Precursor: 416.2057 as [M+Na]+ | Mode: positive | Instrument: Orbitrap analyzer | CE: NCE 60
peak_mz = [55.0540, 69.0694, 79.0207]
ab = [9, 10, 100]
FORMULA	C22H27N5O2
SMILES	CCCc1cc(=O)n(CC(=O)NCCc2ccccc2)c(-n2nc(C)cc2C)n1
